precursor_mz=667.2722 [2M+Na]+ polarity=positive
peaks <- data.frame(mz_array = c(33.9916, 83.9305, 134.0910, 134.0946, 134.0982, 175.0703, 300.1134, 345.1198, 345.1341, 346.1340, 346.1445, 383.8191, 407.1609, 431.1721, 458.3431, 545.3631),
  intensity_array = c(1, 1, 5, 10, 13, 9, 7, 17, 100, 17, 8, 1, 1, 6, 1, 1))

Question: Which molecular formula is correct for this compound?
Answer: C18H18N4O2
Question: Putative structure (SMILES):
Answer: CCc1cccc(NC(=O)CNC(=O)c2cnn3ccccc23)c1
Question: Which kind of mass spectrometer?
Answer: Bruker timsTOF Pro 2
Question: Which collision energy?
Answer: 20/40/60 eV combined
Question: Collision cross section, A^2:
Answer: 260.6
